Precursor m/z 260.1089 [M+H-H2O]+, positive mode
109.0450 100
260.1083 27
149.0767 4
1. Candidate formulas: C10H19F4NOS (-0.6 ppm), C15H16FNO3 (+2.8 ppm), C12H21Cl2N3 (+3.4 ppm); 22 CHNOPSFCl formulas within 10 ppm
2. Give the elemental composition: C15H16FNO3
3. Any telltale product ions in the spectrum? 109.0450 = fluorobenzyl
4. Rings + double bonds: 8
5. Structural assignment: O=C(O)C1CC1C(=O)N(Cc1cccc(F)c1)C1CC1
6. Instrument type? Bruker timsTOF Pro 2
7. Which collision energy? 20 eV
8. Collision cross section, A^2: 155.4
